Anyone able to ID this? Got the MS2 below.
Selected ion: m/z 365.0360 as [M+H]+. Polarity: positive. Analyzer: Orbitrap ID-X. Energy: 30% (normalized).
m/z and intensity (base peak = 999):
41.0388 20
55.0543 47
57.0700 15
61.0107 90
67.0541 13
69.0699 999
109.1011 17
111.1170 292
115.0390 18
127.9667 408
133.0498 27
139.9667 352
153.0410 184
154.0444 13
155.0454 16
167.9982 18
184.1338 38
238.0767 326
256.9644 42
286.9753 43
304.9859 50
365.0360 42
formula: C12H20Cl4N2O2
groups: amide, long alkyl chain
smiles: O=C(NCCCCCCCCNC(=O)C(Cl)Cl)C(Cl)Cl
